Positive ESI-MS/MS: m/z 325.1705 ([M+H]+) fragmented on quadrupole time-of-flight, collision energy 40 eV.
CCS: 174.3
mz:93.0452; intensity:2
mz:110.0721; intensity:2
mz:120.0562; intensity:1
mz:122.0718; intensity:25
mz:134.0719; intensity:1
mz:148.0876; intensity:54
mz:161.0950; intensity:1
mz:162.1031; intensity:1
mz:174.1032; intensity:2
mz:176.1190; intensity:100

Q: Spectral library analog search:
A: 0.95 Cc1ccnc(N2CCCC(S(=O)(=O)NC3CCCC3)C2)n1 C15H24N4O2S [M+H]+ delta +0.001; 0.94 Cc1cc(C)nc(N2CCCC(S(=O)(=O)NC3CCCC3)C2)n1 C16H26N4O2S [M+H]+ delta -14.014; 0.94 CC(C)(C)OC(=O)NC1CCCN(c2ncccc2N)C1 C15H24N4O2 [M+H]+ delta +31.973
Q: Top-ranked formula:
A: C15H24N4O2S
Q: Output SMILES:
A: Cc1cnc(N2CCCC(S(=O)(=O)NC3CCCC3)C2)nc1
